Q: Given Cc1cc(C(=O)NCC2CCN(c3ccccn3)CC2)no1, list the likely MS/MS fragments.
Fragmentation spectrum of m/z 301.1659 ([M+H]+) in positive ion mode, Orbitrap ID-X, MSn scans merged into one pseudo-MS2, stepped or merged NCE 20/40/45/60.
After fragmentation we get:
peakList = [(51.0229, 8), (96.0442, 15), (107.0602, 22), (121.0758, 10), (175.1229, 47), (216.1132, 12), (218.1288, 69), (301.1659, 100)]
